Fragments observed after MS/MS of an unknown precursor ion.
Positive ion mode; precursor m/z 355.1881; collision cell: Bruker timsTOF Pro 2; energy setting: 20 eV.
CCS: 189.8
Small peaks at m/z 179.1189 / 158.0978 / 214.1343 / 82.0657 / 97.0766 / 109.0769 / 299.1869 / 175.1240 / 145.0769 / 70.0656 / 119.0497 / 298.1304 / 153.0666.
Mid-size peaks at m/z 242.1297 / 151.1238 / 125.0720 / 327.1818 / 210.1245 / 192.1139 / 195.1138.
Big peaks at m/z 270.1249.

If [M+H]+ is correct, the neutral compound is 355.1881 - 1.0073 = 354.1808 Da.
Of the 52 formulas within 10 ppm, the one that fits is C18H22N6O2 (+1.1 ppm, RDBE 11).
Identify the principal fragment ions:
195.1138 C10H15N2O2+, loss of C8H8N4
179.1189 C10H15N2O+, loss of C8H8N4O
151.1238 C9H15N2+, loss of C9H8N4O2
125.0720 C6H9N2O+, loss of C12H14N4O
82.0657 C5H8N+, loss of C13H15N5O2
Substructures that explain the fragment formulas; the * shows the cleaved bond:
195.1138 *CC(=O)N1CCCC1C(=O)NC1CC1
Annotated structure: N-cyclopropyl-1-{2-[5-(4-methylphenyl)-2H-1,2,3,4-tetrazol-2-yl]acetyl}pyrrolidine-2-carboxamide (C18H22N6O2), Cc1ccc(-c2nnn(CC(=O)N3CCCC3C(=O)NC3CC3)n2)cc1
